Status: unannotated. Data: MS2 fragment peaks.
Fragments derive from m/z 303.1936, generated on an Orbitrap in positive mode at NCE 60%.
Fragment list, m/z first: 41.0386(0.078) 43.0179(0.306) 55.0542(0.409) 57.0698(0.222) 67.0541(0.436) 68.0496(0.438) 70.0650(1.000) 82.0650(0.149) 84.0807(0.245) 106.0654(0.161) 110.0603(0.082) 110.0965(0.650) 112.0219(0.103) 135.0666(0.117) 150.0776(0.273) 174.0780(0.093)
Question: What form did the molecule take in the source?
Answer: [M+H]+
Question: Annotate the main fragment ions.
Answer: 110.0965 C7H12N+, 70.0650 C4H8N+, 68.0496 C4H6N+, 67.0541 C5H7+, 55.0542 C4H7+
Question: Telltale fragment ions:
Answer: 70.0650 = pyrrolinium (proline/pyrrolidine immonium), 57.0698 = butyl cation
Question: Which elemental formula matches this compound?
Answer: C15H22N6O
Question: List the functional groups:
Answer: tertiary amine, aniline nitrogen, pyrrolidine, pyrimidine
Question: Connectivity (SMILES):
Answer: Cc1cc(NC2CCN(C3CCOCC3)C2)n2ncnc2n1
